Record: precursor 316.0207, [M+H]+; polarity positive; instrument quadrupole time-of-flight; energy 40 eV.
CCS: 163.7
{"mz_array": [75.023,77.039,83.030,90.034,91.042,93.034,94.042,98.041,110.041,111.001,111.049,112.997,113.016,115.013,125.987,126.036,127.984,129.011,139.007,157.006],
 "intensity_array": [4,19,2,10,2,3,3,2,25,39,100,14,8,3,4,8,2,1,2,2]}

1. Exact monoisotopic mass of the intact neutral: 315.0132
2. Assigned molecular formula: C13H11ClFNO3S
3. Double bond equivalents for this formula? 8
4. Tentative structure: COc1ccc(Cl)cc1S(=O)(=O)Nc1ccccc1F
